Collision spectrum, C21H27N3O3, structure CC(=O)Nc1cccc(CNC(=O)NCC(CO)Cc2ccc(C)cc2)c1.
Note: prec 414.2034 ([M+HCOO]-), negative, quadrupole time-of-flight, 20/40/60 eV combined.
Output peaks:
big peaks, above 30% of base peak: m/z 368.1981 [C21H26N3O3-]
mid-size peaks, 5-30%: m/z 121.0772 [C7H9N2-] 147.0566 [C8H7N2O-] 147.0823 [C10H11O-] 163.0882 [C9H11N2O-] 189.0676 [C10H9N2O2-]
small peaks, below 5%: m/z 145.0660 [C10H9O-] 326.1894 [C19H24N3O2-]
